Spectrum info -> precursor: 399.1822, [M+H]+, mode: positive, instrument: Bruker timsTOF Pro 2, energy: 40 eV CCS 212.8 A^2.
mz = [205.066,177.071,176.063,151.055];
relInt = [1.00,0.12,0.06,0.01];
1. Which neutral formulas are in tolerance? C24H22N4O2 (+1.6 ppm), C10H25F3N6O7 (+3.1 ppm), C18H35ClO3S2 (+8.3 ppm); 105 CHNOPSFCl formulas within 10 ppm
2. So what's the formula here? C24H22N4O2
3. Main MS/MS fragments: 205.066 C15H9O+; 177.071 C14H9+; 176.063 C14H8+
4. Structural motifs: amide, benzene ring, piperidine, pyrazole, alkyne
5. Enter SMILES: NC(=O)c1cc(C2CCCN(C(=O)c3ccc(C#Cc4ccccc4)cc3)C2)n[nH]1
